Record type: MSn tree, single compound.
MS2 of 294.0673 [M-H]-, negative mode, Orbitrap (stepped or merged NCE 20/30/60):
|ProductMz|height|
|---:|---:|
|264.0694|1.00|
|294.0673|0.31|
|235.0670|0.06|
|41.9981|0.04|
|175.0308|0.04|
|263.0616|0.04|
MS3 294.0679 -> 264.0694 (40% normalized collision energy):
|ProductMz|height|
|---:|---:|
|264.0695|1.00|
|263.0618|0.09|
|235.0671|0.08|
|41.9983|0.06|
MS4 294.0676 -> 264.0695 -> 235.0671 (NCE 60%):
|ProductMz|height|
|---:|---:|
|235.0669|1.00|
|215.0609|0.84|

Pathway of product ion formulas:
C16H9FN3O2- -(NO)-> C16H9FN2O- -(CHO)-> C15H8FN2-
Identify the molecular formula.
C16H10FN3O2
Translate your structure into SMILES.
O=Nc1c(-c2c(O)[nH]c3ccc(F)cc23)[nH]c2ccccc12
Any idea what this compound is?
5'-fluoroindirubinoxime
